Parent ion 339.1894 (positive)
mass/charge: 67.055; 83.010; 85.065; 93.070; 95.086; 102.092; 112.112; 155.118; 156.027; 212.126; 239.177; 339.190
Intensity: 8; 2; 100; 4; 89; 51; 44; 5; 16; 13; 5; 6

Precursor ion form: [M+H]+. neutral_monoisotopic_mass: 338.1817. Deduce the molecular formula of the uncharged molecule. C15H25F3N2O3. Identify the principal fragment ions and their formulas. 212.126 C9H17F3NO+, 155.118 C8H15N2O+, 112.112 C7H14N+, 102.092 C5H12NO+, 95.086 C7H11+, 93.070 C7H9+, 85.065 C5H9O+, 67.055 C5H7+. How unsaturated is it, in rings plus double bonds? 3. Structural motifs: urea; trifluoromethyl. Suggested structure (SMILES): CC1(NC(=O)NCC2CCCCC2OCC(F)(F)F)CCOC1. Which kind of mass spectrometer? Bruker timsTOF Pro 2. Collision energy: 40 eV. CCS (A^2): 173.1.
